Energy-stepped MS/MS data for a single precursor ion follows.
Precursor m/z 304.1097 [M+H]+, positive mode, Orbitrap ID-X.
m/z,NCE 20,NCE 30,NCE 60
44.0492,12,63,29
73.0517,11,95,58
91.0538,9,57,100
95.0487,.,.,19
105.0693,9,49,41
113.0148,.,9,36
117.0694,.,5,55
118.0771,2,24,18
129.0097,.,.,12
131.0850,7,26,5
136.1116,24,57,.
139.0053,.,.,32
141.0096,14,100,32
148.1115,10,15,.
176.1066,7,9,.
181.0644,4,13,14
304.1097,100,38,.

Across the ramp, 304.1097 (C17H19ClNO2+) is the base peak at the low end and 91.0538 (C7H7+) at the high end.
Empirical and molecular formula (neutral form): C17H18ClNO2
Please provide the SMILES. O=C(COc1ccc(Cl)cc1)NCCCc1ccccc1
